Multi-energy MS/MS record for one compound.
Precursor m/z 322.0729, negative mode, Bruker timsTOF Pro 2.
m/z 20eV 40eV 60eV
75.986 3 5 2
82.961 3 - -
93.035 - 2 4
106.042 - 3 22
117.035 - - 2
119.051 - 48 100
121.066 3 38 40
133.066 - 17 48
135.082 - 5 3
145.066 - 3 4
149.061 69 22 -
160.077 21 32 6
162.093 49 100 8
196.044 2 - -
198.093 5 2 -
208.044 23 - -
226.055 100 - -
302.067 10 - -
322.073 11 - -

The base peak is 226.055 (C10H12NO3S-) when the collision energy is low and 119.051 (C8H7O-) when it is high.
What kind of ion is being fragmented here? [M-H]-
Anyone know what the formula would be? C13H16F3NO3S
Suggested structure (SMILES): CC1c2ccccc2OC1CNS(=O)(=O)CCC(F)(F)F
Library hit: 3,3,3-trifluoro-N-{[(2S,3R)-3-methyl-2,3-dihydro-1-benzofuran-2-yl]methyl}propane-1-sulfonamide
